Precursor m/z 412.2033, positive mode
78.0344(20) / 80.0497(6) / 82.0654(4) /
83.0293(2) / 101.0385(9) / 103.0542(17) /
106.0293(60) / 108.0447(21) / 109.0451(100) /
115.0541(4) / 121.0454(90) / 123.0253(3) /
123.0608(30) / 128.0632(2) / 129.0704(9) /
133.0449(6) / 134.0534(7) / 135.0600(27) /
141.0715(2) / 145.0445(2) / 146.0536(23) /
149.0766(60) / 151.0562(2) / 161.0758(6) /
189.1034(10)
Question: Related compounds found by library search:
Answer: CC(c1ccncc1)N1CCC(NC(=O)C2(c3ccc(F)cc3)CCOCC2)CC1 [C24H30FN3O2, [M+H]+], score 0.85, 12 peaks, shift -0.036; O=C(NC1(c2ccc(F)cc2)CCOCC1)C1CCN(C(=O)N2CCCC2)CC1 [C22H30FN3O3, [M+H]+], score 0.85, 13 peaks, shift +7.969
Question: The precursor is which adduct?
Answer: [M+H]+
Question: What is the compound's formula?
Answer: C23H26FN3O3
Question: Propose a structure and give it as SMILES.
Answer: O=C(NC1(c2ccc(F)cc2)CCOCC1)C1CCN(C(=O)c2cccnc2)CC1
Question: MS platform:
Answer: Bruker timsTOF Pro 2
Question: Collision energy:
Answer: 60 eV
Question: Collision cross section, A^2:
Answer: 191.8
